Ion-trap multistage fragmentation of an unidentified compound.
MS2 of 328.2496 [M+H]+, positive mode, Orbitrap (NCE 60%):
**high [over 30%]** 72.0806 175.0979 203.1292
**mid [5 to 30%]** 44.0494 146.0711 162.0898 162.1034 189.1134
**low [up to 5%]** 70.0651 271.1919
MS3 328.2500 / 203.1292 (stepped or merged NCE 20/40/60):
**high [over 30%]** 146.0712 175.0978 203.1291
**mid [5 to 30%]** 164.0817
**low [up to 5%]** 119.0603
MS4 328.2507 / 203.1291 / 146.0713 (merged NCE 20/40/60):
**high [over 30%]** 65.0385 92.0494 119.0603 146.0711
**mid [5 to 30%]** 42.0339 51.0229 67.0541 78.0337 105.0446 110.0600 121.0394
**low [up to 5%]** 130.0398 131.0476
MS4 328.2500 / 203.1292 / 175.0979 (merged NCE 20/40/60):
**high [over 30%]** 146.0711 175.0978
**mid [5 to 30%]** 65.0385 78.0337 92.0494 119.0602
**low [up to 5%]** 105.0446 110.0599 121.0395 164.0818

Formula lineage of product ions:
C19H30N5+, minus C8H15N gives C11H15N4+, minus C3H7N gives C8H8N3+
C19H30N5+, minus C8H15N gives C11H15N4+, minus C2H4 gives C9H11N4+
Formula	C19H29N5
Smiles	Cc1c(C)n(C2CCCC2)c2ncnc(N3CCCN(C)CC3)c12
Name	1-{7-cyclopentyl-5,6-dimethyl-7H-pyrrolo[2,3-d]pyrimidin-4-yl}-4-methyl-1,4-diazepane
